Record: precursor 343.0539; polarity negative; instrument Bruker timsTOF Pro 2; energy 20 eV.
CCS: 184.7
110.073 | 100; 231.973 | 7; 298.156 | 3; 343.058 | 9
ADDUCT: [M-H]-
CANDIDATE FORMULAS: C14H15Cl2FN4O (+1.4 ppm), C10H18F5O3PS (-6.6 ppm), C13H6F2N8O2 (+8.7 ppm); 121 CHNOPSFCl formulas within 10 ppm
FORMULA: C14H15Cl2FN4O
FRAGMENTS: 110.073 C5H8N3-
SMILES: CC(NC(=O)N(C)Cc1cc[nH]n1)c1cc(F)c(Cl)cc1Cl
NAME: 1-[1-(2,4-dichloro-5-fluorophenyl)ethyl]-3-methyl-3-[(1H-pyrazol-3-yl)methyl]urea
